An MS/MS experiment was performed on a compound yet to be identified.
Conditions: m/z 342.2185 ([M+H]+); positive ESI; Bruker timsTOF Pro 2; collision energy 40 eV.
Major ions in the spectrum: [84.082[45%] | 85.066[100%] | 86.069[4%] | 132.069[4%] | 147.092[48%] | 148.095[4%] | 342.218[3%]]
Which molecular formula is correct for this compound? C20H27N3O2
Translate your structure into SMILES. CCc1nc2ccccc2n1C1CCN(C(=O)C2OCCC2C)CC1
